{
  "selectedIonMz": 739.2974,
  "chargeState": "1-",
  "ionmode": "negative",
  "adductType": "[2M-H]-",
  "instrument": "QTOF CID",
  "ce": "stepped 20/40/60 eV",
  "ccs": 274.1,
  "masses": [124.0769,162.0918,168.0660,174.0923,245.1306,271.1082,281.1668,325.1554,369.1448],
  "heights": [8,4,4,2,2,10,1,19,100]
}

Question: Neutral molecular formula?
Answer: C20H22N2O5
Question: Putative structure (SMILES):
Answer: Cc1ccc(N2CCC(C(=O)N(C)Cc3cc(C(=O)O)c(C)o3)C2=O)cc1
Question: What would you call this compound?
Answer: 2-methyl-5-({N-methyl-1-[1-(4-methylphenyl)-2-oxopyrrolidin-3-yl]formamido}methyl)furan-3-carboxylic acid
